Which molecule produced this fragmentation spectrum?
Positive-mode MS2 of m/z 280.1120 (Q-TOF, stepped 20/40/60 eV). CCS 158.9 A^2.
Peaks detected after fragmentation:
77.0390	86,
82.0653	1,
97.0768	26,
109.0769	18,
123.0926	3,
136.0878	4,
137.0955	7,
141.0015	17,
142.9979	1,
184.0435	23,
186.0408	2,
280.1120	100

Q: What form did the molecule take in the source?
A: [M+H]+
Q: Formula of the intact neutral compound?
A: C13H17N3O2S
Q: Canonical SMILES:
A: Cc1cc(C)n(CCNS(=O)(=O)c2ccccc2)n1
Q: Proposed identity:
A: N-[2-(3,5-dimethyl-1H-pyrazol-1-yl)ethyl]benzenesulfonamide
